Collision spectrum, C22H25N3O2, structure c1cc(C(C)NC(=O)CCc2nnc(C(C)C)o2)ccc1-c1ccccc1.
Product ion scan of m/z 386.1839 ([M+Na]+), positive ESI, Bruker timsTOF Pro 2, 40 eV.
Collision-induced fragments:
strong (>30%): 181.1018 386.1863
medium (5-30%): 179.0883 207.0933
weak (<5%): 301.1324 302.1467
